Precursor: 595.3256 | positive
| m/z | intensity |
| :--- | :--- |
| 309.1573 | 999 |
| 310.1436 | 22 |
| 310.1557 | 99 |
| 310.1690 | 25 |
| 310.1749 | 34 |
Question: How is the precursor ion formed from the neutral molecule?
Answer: [2M+Na]+
Question: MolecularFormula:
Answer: C17H22N2O2
Question: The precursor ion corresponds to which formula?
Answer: C34H44N4NaO4+
Question: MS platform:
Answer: Bruker timsTOF Pro 2
Question: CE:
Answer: 40 eV
Question: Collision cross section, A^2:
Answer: 256.4
